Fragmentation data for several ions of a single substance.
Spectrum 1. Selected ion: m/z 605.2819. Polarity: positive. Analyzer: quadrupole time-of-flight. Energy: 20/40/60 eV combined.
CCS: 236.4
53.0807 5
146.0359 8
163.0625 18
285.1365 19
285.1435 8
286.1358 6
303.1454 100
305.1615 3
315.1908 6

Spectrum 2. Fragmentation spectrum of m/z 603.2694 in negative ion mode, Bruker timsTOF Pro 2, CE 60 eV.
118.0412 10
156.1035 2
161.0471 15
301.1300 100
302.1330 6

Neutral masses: 302.1373 from 605.2819 as [2M+H]+, 302.1383 from 603.2694 as [2M-H]-.
1. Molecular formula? C15H18N4O3
2. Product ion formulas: from the [2M+H]+ precursor, 303.1454 C15H19N4O3+, 285.1365 C15H17N4O2+, 163.0625 C7H7N4O+, 146.0359 C7H4N3O+
3. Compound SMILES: CC1(NC(=O)c2cnn3cccnc23)CCCCC1C(=O)O
